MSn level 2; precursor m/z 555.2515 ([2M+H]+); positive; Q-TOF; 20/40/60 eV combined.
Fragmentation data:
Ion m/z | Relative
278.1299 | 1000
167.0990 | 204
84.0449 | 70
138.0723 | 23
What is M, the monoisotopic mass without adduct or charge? 277.1227
Formula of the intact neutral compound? C14H16FN3O2
Precursor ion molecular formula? C28H33F2N6O4+
Exercise: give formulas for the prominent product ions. 278.1299 C14H17FN3O2+, 84.0449 C4H6NO+
RDBE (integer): 8
What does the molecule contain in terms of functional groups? amide, lactam, secondary amine, benzene ring, aryl fluoride
Propose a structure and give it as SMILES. O=C1CCC(C(=O)Nc2ccc3c(c2F)CCNC3)N1
Which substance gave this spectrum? N-(5-fluoro-1,2,3,4-tetrahydroisoquinolin-6-yl)-5-oxopyrrolidine-2-carboxamide
